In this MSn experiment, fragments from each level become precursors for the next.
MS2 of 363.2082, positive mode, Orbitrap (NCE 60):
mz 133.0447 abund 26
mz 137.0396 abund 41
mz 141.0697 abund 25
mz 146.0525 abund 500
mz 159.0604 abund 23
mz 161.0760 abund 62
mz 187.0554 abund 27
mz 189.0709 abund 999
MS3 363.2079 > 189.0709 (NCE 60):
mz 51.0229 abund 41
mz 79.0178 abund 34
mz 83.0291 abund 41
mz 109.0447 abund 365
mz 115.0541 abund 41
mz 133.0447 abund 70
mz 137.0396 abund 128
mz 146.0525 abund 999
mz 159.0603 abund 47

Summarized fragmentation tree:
C20H28FN2O3+ -(C8H18N2O2)-> C12H10FO+
Q: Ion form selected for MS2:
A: [M+H]+
Q: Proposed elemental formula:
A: C20H27FN2O3
Q: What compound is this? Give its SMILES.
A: Cc1cc(F)ccc1-c1ccc(CNCC(C)(O)CN2CCOCC2)o1
